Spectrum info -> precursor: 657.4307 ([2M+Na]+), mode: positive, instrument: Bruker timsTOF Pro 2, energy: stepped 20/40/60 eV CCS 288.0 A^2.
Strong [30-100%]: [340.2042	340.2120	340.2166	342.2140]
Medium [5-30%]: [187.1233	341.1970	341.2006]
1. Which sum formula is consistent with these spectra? C17H27N5O
2. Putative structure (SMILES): CC1(C)CC(O)CCN(c2ccc3nnc(C(C)(C)C)n3n2)C1
